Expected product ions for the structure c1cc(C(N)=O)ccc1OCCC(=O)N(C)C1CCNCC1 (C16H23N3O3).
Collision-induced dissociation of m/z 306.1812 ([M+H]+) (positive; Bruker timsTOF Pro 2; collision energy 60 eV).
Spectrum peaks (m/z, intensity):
DOMINANT: 84.0819; 121.0292; 103.0189; 77.0399
INTERMEDIATE: 107.0506; 138.0560; 86.0611; 147.0081; 79.0553; 149.0608; 103.0546; 120.0454
